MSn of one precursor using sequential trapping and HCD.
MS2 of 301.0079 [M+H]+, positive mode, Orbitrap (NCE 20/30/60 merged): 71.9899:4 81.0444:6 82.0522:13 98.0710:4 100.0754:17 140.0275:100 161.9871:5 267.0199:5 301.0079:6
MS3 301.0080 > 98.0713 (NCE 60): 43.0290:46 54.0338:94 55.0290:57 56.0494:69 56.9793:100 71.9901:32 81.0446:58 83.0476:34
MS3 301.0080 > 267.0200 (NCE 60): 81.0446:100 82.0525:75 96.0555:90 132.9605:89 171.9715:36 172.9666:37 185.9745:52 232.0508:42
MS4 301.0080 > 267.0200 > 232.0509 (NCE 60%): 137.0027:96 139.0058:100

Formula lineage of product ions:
C11H11Cl2N4S+ -(C7H3Cl2NS)-> C4H8N3+
C11H11Cl2N4S+ -(H2S)-> C11H9Cl2N4+ -(Cl)-> C11H9ClN4+
- Assigned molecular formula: C11H10Cl2N4S
- Predicted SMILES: C1(Nc2cc(Cl)ccc2Cl)Nc2cc(C)nn2S1
